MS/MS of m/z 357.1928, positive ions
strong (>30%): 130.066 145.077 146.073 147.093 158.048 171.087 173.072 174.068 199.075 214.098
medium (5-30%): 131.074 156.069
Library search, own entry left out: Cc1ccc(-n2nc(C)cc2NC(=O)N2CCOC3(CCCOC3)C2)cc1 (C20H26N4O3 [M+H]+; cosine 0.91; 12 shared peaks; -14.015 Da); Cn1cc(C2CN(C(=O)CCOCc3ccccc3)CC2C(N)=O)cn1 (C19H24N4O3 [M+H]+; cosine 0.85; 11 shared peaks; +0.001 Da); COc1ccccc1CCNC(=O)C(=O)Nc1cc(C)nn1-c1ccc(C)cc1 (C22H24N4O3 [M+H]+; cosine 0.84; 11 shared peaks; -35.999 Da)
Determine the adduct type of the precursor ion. [M+H]+
Neutral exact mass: 356.1848
Possible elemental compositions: C19H24N4O3 (+1.9 ppm), C15H30ClFN2O4 (-6.4 ppm), C16H25F5N2O (-8.9 ppm), C15H20N10O (+9.5 ppm); 50 CHNOPSFCl formulas within 10 ppm
What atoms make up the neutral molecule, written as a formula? C19H24N4O3
Key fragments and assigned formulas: 214.098 C12H12N3O+, 156.069 C10H8N2+
What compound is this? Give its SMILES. Cc1ccc(-n2nc(C)cc2NC(=O)N2CCOC3(CCOC3)C2)cc1
Identified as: N-[3-methyl-1-(4-methylphenyl)-1H-pyrazol-5-yl]-2,6-dioxa-9-azaspiro[4.5]decane-9-carboxamide
Instrument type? Bruker timsTOF Pro 2
Collision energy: 60 eV
Collision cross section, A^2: 182.9
